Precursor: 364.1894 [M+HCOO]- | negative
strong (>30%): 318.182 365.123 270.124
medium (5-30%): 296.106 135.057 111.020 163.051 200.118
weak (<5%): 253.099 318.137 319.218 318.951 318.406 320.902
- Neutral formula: C17H25N3O3
- Major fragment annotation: 318.182 C17H24N3O3-, 270.124 C15H16N3O2-, 135.057 C7H7N2O-
- Give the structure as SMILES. COc1ccc(CNC(=O)N2CC(C)(C)OC3CCCC32)cn1
- Which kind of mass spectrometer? Bruker timsTOF Pro 2
- CE: 20/40/60 eV combined
- Collision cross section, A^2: 192.3
